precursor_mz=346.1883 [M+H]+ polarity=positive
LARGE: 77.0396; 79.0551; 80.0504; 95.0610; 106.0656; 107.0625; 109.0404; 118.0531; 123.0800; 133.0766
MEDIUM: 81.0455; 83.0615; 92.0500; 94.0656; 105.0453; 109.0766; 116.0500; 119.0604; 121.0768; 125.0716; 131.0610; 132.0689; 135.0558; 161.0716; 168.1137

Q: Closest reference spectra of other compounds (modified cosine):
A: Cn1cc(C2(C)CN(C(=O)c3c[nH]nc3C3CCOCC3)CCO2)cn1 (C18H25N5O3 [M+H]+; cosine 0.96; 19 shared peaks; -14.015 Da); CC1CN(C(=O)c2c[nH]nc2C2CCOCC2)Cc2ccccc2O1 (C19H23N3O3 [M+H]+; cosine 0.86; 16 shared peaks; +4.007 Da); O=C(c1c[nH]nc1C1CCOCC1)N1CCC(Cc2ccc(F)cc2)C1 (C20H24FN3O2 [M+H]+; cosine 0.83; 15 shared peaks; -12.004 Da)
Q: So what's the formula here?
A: C17H23N5O3
Q: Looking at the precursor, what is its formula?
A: C17H24N5O3+
Q: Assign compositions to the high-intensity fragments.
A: 133.0766 C8H9N2+, 118.0531 C7H6N2+, 116.0500 C8H6N+, 109.0404 C5H5N2O+, 107.0625 C6H7N2+, 106.0656 C7H8N+, 95.0610 C5H7N2+, 80.0504 C5H6N+
Q: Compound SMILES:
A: Cn1cc(C2CN(C(=O)c3c[nH]nc3C3CCOCC3)CCO2)cn1
Q: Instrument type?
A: Bruker timsTOF Pro 2
Q: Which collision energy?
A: 60 eV
Q: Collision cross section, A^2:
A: 173.3
